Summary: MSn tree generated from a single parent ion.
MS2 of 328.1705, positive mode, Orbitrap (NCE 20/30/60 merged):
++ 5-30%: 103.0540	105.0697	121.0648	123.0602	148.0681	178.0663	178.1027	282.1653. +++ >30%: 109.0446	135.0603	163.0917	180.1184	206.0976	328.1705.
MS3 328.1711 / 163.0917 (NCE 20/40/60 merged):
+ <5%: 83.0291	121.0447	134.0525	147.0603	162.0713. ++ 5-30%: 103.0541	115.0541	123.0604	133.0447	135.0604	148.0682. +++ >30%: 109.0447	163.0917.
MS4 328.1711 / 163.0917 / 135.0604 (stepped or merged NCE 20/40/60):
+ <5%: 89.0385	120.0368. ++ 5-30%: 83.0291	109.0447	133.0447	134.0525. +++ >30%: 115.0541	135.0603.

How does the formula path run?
C20H23FNO2+, minus C9H11NO2 gives C11H12F+, minus C2H4 gives C9H8F+
1. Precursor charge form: [M+H]+
2. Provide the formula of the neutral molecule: C20H22FNO2
3. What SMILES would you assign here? O=C(C(O)Cc1ccccc1)N1CCC(c2ccc(F)cc2)CC1
4. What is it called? (2S)-1-[4-(4-fluorophenyl)piperidin-1-yl]-2-hydroxy-3-phenylpropan-1-one
